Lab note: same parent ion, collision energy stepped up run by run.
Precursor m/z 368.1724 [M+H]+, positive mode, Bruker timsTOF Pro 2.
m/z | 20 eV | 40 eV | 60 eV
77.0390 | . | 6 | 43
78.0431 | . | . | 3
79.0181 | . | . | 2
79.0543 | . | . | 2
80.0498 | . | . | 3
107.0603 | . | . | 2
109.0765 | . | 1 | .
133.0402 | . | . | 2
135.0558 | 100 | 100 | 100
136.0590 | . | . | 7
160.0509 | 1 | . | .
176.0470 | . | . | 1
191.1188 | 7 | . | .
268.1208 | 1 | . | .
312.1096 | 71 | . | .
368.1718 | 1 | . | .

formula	C19H21N5O3
smiles	CC(C)(C)n1nc(C(=O)Nc2ccc(-c3noc(=O)[nH]3)cc2)cc1C1CC1
name	1-tert-butyl-5-cyclopropyl-N-[4-(5-oxo-4,5-dihydro-1,2,4-oxadiazol-3-yl)phenyl]-1H-pyrazole-3-carboxamide
